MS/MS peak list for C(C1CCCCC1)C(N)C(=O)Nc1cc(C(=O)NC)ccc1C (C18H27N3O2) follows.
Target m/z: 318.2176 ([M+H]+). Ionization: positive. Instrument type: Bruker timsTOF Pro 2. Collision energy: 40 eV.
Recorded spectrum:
strong (>30%): 83.0855 108.0811 126.1283 165.1031
medium (5-30%): 109.1010 134.0601
weak (<5%): 93.0572 97.1014 287.1760
Collision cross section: 180.1
